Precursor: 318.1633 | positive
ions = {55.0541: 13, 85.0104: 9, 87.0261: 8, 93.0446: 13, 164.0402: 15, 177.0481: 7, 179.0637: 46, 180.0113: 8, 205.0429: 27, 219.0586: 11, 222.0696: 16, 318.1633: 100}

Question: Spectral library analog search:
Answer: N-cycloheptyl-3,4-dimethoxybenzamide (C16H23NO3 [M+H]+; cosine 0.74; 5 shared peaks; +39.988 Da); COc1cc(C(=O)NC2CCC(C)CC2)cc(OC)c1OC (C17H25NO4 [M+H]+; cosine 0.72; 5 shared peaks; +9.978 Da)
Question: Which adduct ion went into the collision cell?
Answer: [M+H]+
Question: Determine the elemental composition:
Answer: C17H23N3OS
Question: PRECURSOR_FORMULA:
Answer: C17H24N3OS+
Question: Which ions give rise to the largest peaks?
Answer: 222.0696 C10H12N3OS+, 205.0429 C10H9N2OS+, 179.0637 C9H11N2S+, 164.0402 C8H8N2S+, 55.0541 C4H7+
Question: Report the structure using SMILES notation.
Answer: C(C)c1nc(-n2cccc2)sc1C(=O)NC1CCC(C)CC1
Question: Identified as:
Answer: 4-ETHYL-N-(4-METHYLCYCLOHEXYL)-2-(1H-PYRROL-1-YL)-1,3-THIAZOLE-5-CARBOXAMIDE
Question: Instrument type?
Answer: Orbitrap ID-X
Question: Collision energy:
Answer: NCE 20/30/45/60 merged
